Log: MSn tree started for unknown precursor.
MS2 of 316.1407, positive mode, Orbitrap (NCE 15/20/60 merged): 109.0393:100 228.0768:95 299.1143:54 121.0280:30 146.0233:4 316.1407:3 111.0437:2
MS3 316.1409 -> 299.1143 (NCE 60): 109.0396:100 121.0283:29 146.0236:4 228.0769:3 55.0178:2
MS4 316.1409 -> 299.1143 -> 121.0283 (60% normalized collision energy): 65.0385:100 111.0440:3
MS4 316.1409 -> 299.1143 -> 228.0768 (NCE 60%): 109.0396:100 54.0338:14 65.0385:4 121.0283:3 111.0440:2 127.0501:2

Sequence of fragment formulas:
C15H18N5O3+ -(H3N)-> C15H15N4O3+ -(C3H5NO)-> C12H10N3O2+
Which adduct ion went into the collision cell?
[M+H]+
Chemical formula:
C15H17N5O3
Output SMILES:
Cn1nccc1C(=O)Nc1ccc(C(=O)NCCC(N)=O)cc1
